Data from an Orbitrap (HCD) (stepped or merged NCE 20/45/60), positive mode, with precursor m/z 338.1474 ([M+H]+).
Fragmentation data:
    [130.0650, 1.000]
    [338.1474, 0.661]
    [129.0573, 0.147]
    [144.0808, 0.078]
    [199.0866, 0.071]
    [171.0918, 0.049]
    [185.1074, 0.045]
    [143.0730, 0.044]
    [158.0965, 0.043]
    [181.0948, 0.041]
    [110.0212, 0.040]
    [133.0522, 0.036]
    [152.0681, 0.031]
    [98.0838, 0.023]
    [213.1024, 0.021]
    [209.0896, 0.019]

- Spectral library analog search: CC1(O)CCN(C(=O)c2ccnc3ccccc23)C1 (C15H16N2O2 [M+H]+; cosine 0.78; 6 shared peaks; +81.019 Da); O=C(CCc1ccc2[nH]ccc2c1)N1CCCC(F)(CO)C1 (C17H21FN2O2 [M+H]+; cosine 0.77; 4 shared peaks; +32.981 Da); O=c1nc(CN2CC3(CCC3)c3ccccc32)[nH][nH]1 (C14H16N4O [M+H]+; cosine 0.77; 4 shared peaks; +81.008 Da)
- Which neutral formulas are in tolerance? C17H18F3N3O (-0.2 ppm), C15H23N5S2 (+1.9 ppm), C12H16FN9O2 (-2.9 ppm), C13H20N7O2P (-4.4 ppm), C14H19N5O5 (+4.5 ppm); 22 CHNOPSFCl formulas within 5 ppm
- Neutral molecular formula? C17H18F3N3O
- Report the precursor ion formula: C17H19F3N3O+
- Which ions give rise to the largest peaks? 199.0866 C12H11N2O+; 185.1074 C12H13N2+; 181.0948 C7H12F3N2+; 171.0918 C11H11N2+; 152.0681 C6H9F3N+; 130.0650 C9H8N+; 129.0573 C9H7N+; 110.0212 C3H3F3N+
- Elucidated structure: CC1CN(C(=O)c2ccnc3ccccc23)CCN1CC(F)(F)F
